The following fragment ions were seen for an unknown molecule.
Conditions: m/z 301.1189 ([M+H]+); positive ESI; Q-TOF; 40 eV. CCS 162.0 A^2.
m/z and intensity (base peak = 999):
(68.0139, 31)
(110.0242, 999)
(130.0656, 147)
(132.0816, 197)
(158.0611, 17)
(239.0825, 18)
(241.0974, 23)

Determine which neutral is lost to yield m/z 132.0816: C7H7NO4
Anyone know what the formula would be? C16H16N2O4
Predicted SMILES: Cc1ocnc1C(=O)N1CCC(CC(=O)O)c2ccccc21
